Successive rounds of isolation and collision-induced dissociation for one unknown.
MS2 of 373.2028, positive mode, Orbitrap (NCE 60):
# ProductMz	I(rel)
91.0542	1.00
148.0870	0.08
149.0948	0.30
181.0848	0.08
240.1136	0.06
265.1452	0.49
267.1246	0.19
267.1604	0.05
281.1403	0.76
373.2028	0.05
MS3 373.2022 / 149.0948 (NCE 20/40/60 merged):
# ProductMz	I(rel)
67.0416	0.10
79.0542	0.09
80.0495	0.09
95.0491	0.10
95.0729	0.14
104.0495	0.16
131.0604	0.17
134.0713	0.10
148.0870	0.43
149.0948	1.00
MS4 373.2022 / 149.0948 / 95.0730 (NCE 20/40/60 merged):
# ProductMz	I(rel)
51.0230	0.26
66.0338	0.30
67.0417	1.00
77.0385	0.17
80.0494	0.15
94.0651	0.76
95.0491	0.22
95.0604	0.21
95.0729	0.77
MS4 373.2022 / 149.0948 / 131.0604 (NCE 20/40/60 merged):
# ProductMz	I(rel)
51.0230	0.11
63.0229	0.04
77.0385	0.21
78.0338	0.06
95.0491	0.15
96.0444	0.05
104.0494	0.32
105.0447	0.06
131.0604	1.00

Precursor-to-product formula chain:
C23H25N4O+, minus C15H14NO gives C8H11N3+, minus C2H2N2 gives C6H9N+
C23H25N4O+, minus C15H14NO gives C8H11N3+, minus H4N gives C8H7N2+
Precursor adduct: [M+H]+. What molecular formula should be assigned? C23H24N4O. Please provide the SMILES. c1ccc(CNc2nc(N3CCOc4ccccc43)nc3c2CCCC3)cc1.
